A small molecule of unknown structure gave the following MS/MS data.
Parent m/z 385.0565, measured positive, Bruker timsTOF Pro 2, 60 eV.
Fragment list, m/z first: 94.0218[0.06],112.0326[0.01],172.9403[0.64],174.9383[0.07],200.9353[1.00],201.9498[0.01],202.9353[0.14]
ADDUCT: [M+H]+
FORMULA: C16H18BrFN2O3
GROUPS: amide; benzene ring; pyrrolidine; aryl fluoride; aryl bromide
SMILES: CN(C)C(=O)C1CC2OCCC2N1C(=O)c1cc(F)ccc1Br
NAME: (3aS,6aS)-4-(2-bromo-5-fluorobenzoyl)-N,N-dimethyl-hexahydro-2H-furo[3,2-b]pyrrole-5-carboxamide
